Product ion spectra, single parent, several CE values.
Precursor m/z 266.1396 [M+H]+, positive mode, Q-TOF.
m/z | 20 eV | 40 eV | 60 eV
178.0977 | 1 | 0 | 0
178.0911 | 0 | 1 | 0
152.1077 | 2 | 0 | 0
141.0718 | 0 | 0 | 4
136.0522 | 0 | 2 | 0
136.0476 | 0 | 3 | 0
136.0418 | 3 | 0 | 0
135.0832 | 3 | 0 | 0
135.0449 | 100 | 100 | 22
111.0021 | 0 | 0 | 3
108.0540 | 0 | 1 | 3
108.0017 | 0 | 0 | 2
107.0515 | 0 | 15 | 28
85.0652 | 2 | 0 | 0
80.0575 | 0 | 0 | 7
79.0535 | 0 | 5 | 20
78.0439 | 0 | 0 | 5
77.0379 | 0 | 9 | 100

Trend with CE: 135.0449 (C8H7O2+) dominant early, 77.0379 (C6H5+) dominant late.
fragments	135.0449 C8H7O2+, 107.0515 C7H7O+, 79.0535 C6H7+, 77.0379 C6H5+
formula	C14H19NO4
smiles	Cc1ccc(C(=O)OCC(=O)NC(C)(C)C)c(O)c1
